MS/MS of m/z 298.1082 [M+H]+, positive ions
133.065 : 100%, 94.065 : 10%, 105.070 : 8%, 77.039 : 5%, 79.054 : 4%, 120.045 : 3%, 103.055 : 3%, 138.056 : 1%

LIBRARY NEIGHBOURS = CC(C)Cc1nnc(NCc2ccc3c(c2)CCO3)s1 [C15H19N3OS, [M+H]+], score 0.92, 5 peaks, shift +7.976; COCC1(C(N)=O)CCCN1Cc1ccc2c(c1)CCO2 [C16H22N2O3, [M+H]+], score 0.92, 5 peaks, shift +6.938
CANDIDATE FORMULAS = C11H21Cl2N3O2 (-0.5 ppm), C17H15NO4 (+2.7 ppm), C11H16N5O3P (+6.2 ppm), C14H19NO4S (-8.6 ppm); 35 CHNOPSFCl formulas within 10 ppm
FORMULA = C17H15NO4
GROUPS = carboxylic acid, amide, benzene ring
SMILES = O=C(Cc1ccc2c(c1)CCO2)Nc1ccc(C(=O)O)cc1
INSTRUMENT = Bruker timsTOF Pro 2
COLLISION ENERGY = 40 eV
CCS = 175.6
